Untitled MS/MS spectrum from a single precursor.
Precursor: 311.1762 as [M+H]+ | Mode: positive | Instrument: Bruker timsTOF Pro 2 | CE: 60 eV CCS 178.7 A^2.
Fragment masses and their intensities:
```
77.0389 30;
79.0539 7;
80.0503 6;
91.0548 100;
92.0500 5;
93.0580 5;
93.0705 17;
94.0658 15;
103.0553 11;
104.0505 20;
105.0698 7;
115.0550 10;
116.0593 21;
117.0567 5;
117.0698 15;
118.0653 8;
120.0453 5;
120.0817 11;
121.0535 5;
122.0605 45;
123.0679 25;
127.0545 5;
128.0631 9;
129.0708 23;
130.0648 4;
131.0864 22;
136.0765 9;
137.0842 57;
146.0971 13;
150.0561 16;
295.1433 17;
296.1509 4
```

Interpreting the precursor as [M+H]+ gives M = 311.1762 - 1.0073, i.e. 310.1689 Da.
Candidate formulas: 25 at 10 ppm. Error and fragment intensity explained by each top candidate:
C19H22N2O2 +2.6 ppm, 100%
C12H19FN8O +7.5 ppm, 96%
C16H26N2O2S -8.3 ppm, 96%
Top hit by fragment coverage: C19H22N2O2 [+2.6 ppm, RDBE 10]
Peak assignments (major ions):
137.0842 C8H11NO+, loss of C11H12NO
131.0864 C10H11+, loss of C9H12N2O2
129.0708 C10H9+, loss of C9H14N2O2
123.0679 C7H9NO+, loss of C12H14NO
122.0605 C7H8NO+, loss of C12H15NO
91.0548 C7H7+, loss of C12H16N2O2; benzyl/tropylium
77.0389 C6H5+, loss of C13H18N2O2; phenyl
Suggested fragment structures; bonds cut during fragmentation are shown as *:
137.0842 *c1cc(O)nc(C(C)C)c1
131.0864 *CCC(C*)c1ccccc1
129.0708 *CCC(C*)c1ccccc1
91.0548 *C(*)c1ccccc1
Thus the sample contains 4-(3-phenylpyrrolidine-1-carbonyl)-6-(propan-2-yl)pyridin-2-ol (C19H22N2O2), drawn as CC(C)c1cc(C(=O)N2CCC(c3ccccc3)C2)cc(O)n1.
